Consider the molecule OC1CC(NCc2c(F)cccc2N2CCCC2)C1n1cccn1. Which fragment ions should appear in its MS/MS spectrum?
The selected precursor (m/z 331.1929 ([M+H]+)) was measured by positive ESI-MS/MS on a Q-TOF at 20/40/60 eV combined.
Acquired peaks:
data <- data.frame(mz = c(109.045, 135.049, 136.056, 148.057, 176.088, 178.103),
  intensity = c(156, 28, 139, 22, 29, 999))
Collision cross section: 173.5
